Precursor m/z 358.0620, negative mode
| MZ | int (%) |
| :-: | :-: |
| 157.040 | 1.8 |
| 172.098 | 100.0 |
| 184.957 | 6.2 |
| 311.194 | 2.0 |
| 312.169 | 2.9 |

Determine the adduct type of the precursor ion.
[M-H]-
How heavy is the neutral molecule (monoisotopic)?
359.0691
Chemical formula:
C16H19Cl2NO4
Top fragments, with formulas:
184.957 C8H3Cl2O-, 172.098 C8H14NO3-
Number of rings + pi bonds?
7
Which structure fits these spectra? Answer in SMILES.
O=C(O)CCN(C(=O)Cc1ccc(Cl)cc1Cl)C1CCOCC1
Best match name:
3-[2-(2,4-dichlorophenyl)-N-(oxan-4-yl)acetamido]propanoic acid
Instrument:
Bruker timsTOF Pro 2
Collision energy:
stepped 20/40/60 eV
CCS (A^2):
194.2
